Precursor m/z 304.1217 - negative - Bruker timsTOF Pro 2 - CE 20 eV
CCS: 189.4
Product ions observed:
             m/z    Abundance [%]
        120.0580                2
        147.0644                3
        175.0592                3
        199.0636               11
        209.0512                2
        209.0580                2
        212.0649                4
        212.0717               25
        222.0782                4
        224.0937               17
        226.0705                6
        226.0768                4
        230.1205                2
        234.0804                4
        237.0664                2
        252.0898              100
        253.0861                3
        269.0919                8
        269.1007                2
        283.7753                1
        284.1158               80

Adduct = [M-H]-
Formula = C14H16FN5O2
Smiles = COC1CC(c2nc(C)n[nH]2)N(C(=O)c2ccncc2F)C1
